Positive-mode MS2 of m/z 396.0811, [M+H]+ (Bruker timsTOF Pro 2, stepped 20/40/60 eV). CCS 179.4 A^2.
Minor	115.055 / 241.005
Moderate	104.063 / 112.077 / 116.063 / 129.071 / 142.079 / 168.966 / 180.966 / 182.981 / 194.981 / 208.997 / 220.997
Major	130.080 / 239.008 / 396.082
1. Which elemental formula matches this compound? C18H22BrNO4
2. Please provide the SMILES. O=C(O)C1CCN(C(=O)C2(c3cccc(Br)c3)CCOCC2)CC1
3. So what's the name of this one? 1-[4-(3-bromophenyl)oxane-4-carbonyl]piperidine-4-carboxylic acid
